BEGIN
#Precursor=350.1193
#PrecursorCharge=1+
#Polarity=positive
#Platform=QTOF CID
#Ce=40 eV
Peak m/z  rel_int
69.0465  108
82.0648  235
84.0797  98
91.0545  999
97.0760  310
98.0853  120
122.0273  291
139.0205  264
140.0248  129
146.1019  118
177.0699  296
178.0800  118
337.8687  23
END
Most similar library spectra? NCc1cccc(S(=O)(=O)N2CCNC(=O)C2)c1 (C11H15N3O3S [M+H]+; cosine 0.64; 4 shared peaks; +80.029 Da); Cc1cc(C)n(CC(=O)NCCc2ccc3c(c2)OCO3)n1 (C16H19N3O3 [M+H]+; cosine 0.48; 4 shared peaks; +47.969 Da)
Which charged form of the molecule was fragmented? [M+NH4]+
Top-ranked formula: C13H20N2O4S2
Determine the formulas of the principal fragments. 177.0699 C6H13N2O2S+, 97.0760 C5H9N2+, 91.0545 C7H7+
Structure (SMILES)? Cc1ccc(S(=O)(=O)N(CCNS(C)(=O)=O)C2CC2)cc1
Give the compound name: N-[2-(N-cyclopropyl-4-methylbenzenesulfonamido)ethyl]methanesulfonamide
